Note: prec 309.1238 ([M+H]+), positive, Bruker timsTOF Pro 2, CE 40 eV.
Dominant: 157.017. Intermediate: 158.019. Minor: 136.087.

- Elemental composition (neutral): C13H17ClN6O
- 2D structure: Cc1c(Cl)c(C(=O)N2CCCCC2c2nc[nH]n2)nn1C
